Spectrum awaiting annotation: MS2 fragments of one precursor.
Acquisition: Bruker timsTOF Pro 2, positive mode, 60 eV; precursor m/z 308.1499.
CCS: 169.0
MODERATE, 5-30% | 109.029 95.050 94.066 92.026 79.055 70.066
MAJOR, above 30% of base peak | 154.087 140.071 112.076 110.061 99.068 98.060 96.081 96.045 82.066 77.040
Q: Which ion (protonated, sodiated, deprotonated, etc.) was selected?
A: [M+H]+
Q: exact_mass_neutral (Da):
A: 307.1420
Q: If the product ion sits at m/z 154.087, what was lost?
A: C8H10O3
Q: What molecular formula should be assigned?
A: C16H21NO5
Q: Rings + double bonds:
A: 7
Q: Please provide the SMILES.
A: COc1ccc(OCC(=O)N2CCOCC23CCOC3)cc1
